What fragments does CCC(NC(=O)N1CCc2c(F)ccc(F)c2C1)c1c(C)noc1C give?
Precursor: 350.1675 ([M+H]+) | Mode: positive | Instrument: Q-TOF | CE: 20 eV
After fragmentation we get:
(350.1684,0.555) <C18H22F2N3O2+>;(253.1154,0.519) <C13H15F2N2O+>;(213.0842,0.144) <C10H11F2N2O+>;(196.0574,1.000) <C10H8F2NO+>;(181.0978,0.126) <C9H13N2O2+>;(170.0784,0.042) <C9H10F2N+>;(168.0623,0.047) <C9H8F2N+>;(153.0517,0.023) <C9H7F2+>;(138.0919,0.484) <C8H12NO+>;(98.0607,0.023) <C5H8NO+>;(96.0814,0.032) <C6H10N+>
